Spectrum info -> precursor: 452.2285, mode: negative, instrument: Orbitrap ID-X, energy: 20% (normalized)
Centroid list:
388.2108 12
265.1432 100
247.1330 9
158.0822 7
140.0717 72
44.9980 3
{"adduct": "[M+HCOO]-", "neutral_mass": "407.2308", "formula": "C22H33NO6", "fragments": "265.1432 C15H21O4-, 247.1330 C15H19O3-, 158.0822 C7H12NO3-, 140.0717 C7H10NO2-", "np_class": "Terpenoids; Sesquiterpenoids", "smiles": "CC(=O)NC(C(=O)OC1CCC(C)(C)C2CC=C3C(=O)OCC3(O)C12C)C(C)C", "name": "Berkedrimane B"}
